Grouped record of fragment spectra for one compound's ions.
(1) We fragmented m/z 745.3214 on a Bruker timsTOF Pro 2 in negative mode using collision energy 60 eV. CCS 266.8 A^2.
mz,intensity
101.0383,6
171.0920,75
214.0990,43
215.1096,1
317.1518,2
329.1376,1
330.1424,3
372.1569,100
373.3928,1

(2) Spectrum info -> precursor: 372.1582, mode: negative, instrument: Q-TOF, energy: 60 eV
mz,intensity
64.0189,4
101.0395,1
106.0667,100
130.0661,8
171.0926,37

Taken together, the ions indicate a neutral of 373.1643 from 745.3214 as [2M-H]-, 373.1655 from 372.1582 as [M-H]-.
1. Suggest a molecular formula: C20H19N7O
2. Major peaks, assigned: from the [M-H]- precursor, 171.0926 C11H11N2-; 106.0667 C7H8N-; 64.0189 C4H2N-
3. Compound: 5-methyl-1-(4-methylphenyl)-N-[phenyl(1H-1,2,3,4-tetrazol-5-yl)methyl]-1H-pyrazole-3-carboxamide
4. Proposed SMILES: Cc1ccc(-n2nc(C(=O)NC(c3ccccc3)c3nnn[nH]3)cc2C)cc1
